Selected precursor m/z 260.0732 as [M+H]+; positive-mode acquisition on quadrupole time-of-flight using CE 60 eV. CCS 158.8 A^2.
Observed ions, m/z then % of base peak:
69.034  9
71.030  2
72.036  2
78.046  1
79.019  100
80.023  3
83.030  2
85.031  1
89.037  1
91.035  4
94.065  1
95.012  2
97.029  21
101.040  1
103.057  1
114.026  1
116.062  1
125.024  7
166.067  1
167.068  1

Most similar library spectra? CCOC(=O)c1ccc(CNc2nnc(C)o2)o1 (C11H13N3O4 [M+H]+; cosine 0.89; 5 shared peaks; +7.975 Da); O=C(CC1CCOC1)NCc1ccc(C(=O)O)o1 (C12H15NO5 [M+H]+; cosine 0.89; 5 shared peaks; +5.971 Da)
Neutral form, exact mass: 259.0656
Which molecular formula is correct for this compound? C11H11F2NO4
Translate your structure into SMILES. CC1(C(=O)NCc2ccc(C(=O)O)o2)CC1(F)F
